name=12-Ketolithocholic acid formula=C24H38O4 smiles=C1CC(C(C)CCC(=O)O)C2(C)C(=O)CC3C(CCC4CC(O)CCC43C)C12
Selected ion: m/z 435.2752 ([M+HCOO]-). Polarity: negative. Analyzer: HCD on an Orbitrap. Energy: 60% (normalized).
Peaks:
389.2682, 100 / 44.9977, 57 / 343.2625, 5 / 345.2782, 5 / 325.2524, 5 / 371.2578, 3 /
247.1691, 2
